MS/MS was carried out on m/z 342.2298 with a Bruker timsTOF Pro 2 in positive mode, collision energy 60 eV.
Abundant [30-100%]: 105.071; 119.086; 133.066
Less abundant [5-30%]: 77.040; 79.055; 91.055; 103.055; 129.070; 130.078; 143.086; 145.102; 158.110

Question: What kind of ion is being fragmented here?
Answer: [M+H]+
Question: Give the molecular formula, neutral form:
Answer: C19H27N5O
Question: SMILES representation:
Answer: Cc1cccc(C2CCCCN2C(=O)NC(C)Cn2cncn2)c1C
